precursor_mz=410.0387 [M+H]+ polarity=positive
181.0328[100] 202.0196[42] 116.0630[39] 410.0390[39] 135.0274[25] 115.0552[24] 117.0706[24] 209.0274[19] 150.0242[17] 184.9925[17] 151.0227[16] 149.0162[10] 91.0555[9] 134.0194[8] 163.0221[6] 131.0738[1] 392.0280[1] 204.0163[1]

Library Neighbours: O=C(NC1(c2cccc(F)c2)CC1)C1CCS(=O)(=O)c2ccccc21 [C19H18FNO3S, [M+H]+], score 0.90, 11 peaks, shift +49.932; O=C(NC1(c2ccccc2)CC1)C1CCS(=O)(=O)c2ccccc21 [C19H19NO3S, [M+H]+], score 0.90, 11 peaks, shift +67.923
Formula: C19H17Cl2NO3S
Precursor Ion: C19H18Cl2NO3S+
Fragments: 202.0196 C9H10Cl2N+, 181.0328 C9H9O2S+, 135.0274 C8H7S+, 116.0630 C9H8+, 115.0552 C9H7+
Diagnostic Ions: 91.0555 = benzyl/tropylium
Smiles: O=C(NC1(c2c(Cl)cccc2Cl)CC1)C1CCS(=O)(=O)c2ccccc21
Instrument: Bruker timsTOF Pro 2
Collision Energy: stepped 20/40/60 eV
Ccs: 182.5
